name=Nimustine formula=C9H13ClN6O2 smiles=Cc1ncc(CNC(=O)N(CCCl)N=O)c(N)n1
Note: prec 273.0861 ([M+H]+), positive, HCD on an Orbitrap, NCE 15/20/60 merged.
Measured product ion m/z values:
strong (>30%): 81.0446 165.0772
medium (5-30%): 122.0712
weak (<5%): 54.0337 194.1039
